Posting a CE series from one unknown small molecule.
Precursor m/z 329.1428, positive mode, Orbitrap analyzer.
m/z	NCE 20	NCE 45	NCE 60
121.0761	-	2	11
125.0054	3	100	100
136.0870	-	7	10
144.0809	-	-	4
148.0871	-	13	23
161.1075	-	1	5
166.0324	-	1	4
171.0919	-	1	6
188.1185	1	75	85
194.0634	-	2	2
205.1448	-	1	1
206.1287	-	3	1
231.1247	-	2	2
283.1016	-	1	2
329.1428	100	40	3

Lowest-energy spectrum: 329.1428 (C17H21N4OS+) on top. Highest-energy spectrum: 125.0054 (C6H5OS+) on top.
{"adduct": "[M+H]+", "formula": "C17H20N4OS", "smiles": "Cc1ccc(C(=O)NC2CCN(c3ncnc4c3CCC4)C2)s1", "name": "N-(1-{5H,6H,7H-CYCLOPENTA[D]PYRIMIDIN-4-YL}PYRROLIDIN-3-YL)-5-METHYLTHIOPHENE-2-CARBOXAMIDE"}
